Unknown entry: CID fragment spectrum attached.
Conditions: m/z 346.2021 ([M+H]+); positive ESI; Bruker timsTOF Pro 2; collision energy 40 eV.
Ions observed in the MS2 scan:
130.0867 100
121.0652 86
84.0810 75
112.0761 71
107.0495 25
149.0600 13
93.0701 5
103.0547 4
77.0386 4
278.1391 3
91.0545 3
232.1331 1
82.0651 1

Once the [M+H]+ adduct is accounted for, M = 346.2021 - 1.0073 = 345.1948 Da.
27 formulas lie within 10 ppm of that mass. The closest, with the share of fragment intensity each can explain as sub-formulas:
C13H27N7O2S +0.4 ppm, 99%
C20H27NO4 +2.4 ppm, 100%
C14H28N5O3P +5.4 ppm, 100%
Equal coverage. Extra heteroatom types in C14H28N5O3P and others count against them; C20H27NO4 stands (+2.4 ppm, RDBE 8).
Observed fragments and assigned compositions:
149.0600 C9H9O2+, loss of C11H19NO2
130.0867 C6H12NO2+, loss of C14H16O2
121.0652 C8H9O+, loss of C12H19NO3
112.0761 C6H10NO+, loss of C14H18O3
107.0495 C7H7O+, loss of C13H21NO3
93.0701 C7H9+, loss of C13H19NO4
84.0810 C5H10N+, loss of C15H18O4
Q: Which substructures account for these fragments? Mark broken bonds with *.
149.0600 *Oc1cccc(CCC(*)=O)c1
130.0867 *N1CCC(C)(C(=O)O)C1
121.0652 *CCc1cccc(O*)c1
107.0495 *Cc1cccc(O*)c1
Structure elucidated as CC1(C(=O)O)CCN(C(=O)CCc2cccc(OC3CCCC3)c2)C1; its formula is C20H27NO4.
